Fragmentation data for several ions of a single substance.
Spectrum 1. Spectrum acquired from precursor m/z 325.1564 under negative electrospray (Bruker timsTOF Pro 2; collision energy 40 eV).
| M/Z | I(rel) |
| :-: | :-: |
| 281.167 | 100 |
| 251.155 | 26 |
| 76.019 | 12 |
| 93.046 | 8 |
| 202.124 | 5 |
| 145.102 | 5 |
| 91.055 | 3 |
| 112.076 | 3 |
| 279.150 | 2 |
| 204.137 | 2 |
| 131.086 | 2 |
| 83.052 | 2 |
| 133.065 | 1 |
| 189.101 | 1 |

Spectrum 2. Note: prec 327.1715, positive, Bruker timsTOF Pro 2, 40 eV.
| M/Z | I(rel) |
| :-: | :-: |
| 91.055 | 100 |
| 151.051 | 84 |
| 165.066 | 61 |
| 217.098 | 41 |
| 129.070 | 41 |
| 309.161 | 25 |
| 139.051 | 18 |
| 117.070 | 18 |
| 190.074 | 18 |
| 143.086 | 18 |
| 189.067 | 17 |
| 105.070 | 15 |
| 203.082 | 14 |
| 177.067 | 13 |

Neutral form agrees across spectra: 326.1637 from 325.1564 as [M-H]-; 326.1642 from 327.1715 as [M+H]+.
1. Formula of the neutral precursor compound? C19H22N2O3
2. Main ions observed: from the [M+H]+ precursor, 217.098 C12H13N2O2+, 165.066 C8H9N2O2+, 151.051 C7H7N2O2+, 129.070 C10H9+, 91.055 C7H7+
3. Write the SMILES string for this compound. c1cccc(CC2(CO)CCCN(c3ccc(C(=O)O)cn3)C2)c1
